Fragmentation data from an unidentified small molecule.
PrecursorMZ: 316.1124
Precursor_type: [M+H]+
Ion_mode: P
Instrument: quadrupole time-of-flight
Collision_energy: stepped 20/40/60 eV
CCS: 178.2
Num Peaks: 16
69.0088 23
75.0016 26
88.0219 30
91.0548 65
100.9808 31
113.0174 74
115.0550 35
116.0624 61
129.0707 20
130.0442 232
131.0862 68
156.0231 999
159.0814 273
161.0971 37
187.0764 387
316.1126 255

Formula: C16H17N3O2S
Smiles: CCc1nnc(NC(=O)Cc2coc3c(C)c(C)ccc23)s1
